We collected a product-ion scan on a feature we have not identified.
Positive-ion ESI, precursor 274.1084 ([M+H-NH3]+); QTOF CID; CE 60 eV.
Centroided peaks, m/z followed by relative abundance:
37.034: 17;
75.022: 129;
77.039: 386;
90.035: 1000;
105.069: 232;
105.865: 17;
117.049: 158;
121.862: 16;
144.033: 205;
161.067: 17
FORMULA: C15H18N2O4
SMILES: NC(=O)C1COCCN1C(=O)C1CCc2ccccc2O1
